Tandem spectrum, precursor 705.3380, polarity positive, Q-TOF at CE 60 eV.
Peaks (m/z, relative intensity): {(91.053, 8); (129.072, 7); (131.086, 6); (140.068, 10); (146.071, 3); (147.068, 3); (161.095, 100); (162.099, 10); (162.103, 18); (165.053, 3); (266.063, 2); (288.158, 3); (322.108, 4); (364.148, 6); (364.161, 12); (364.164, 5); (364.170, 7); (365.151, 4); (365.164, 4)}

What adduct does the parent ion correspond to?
[2M+Na]+
Write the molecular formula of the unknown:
C19H23N3O3
Elucidated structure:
CCCn1nc(C(=O)NC(c2ccc(OC)cc2)C2CC2)ccc1=O
